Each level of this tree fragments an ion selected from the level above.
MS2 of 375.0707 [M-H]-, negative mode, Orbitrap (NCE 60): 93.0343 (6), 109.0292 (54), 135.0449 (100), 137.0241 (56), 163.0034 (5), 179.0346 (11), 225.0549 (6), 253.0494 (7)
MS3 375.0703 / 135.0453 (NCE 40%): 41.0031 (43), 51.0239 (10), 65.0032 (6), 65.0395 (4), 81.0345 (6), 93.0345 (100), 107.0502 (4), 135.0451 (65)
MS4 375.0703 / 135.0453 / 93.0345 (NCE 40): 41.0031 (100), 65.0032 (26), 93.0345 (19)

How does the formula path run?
C18H15O9-, minus C10H8O7 gives C8H7O2-, minus C2H2O gives C6H5O-
FORMULA	C18H16O9
CLASS	Phenylpropanoids and polyketides > Depsides and depsidones
SMILES	COCc1c(O)c(C(=O)O)c(C)c2c1OC(=O)c1c(C)cc(O)c(O)c1O2
